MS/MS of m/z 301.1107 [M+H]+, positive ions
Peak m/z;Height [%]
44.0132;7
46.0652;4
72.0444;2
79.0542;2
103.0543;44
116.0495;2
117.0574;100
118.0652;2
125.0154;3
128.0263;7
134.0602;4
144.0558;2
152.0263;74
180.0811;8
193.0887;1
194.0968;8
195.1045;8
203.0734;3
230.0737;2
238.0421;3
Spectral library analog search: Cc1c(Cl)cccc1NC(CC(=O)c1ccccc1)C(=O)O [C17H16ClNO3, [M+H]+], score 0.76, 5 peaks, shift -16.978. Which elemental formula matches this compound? C17H17ClN2O. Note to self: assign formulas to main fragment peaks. 152.0263 C8H7ClN+, 117.0574 C8H7N+, 103.0543 C8H7+. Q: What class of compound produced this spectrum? Organoheterocyclic compounds / Benzoxazines. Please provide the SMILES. CCN=C1Nc2ccc(Cl)cc2C(C)(c2ccccc2)O1. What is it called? 6-chloro-N-ethyl-4-methyl-4-phenyl-3,1-benzoxazin-2-amine. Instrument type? Orbitrap ID-X. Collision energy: NCE 60.
